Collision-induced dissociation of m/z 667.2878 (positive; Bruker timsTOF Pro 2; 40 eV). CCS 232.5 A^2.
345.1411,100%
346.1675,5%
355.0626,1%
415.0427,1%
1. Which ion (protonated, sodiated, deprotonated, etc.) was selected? [2M+Na]+
2. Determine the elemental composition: C14H21F3N2O3
3. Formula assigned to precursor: C28H42F6N4NaO6+
4. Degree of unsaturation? 4
